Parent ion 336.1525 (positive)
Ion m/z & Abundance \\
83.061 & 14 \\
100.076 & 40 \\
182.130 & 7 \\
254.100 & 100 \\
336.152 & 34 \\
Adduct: [M+H]+
Candidate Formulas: C12H25N5O2S2 (+0.8 ppm), C17H19F2N3O2 (+2.1 ppm), C12H22FN5O3S (+7.4 ppm); 45 CHNOPSFCl formulas within 10 ppm
Formula: C17H19F2N3O2
Fragments: 254.100 C13H14F2NO2+, 100.076 C5H10NO+, 83.061 C4H7N2+
Groups: amide, benzene ring, morpholine, pyrazole, aryl fluoride
Smiles: Cn1cc(C2(C)CN(C(=O)Cc3cc(F)ccc3F)CCO2)cn1
Instrument: Bruker timsTOF Pro 2
Collision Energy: 20 eV
Ccs: 166.7
